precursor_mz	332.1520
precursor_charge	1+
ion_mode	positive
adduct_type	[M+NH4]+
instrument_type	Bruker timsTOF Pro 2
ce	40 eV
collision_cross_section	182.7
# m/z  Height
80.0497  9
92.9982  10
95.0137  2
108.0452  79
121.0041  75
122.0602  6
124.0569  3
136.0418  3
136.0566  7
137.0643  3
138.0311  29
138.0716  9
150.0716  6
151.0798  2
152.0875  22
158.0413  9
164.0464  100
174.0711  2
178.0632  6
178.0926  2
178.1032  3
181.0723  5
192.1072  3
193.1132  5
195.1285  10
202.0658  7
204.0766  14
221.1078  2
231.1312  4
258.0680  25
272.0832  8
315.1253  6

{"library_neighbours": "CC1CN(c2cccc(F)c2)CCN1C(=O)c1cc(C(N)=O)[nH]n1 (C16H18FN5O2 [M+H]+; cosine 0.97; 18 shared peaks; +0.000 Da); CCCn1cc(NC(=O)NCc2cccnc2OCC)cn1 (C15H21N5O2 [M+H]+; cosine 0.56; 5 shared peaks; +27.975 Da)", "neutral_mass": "314.1179", "formula": "C16H15FN4O2", "fragments": "272.0832 C14H11FN3O2+; 204.0766 C10H10N3O2+; 164.0464 C7H6N3O2+; 138.0716 C8H9FN+; 136.0566 C8H7FN+", "smiles": "c12cccc(F)c1N(C(=O)C(=O)Nc1cnc(CC)nc1)CC2"}
